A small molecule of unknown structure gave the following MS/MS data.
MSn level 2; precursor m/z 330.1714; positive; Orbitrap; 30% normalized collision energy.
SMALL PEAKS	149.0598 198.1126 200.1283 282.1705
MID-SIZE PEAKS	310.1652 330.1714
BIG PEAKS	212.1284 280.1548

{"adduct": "[M+H]+", "formula": "C16H24FNO5", "groups": "carboxylic acid; amide; piperidine", "smiles": "O=C(O)C1CCC(C2CCN(C(=O)C3(F)CCOCC3)CC2)O1"}
